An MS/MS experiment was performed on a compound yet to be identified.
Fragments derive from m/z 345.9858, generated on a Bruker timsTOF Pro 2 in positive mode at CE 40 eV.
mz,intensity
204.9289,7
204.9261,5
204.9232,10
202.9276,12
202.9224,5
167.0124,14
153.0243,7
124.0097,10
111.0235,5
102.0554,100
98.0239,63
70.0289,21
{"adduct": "[M+H]+", "neutral_mass": "344.9783", "fragments": "102.0554 C4H8NO2+; 98.0239 C4H4NO2+; 70.0289 C3H4NO+", "formula": "C11H12BrN3O3S", "groups": "carbamate, thiophene, aryl bromide", "name": "ethyl N-{2-[3-(4-bromothiophen-2-yl)-1,2,4-oxadiazol-5-yl]ethyl}carbamate", "smiles": "CCOC(=O)NCCc1nc(-c2cc(Br)cs2)no1"}
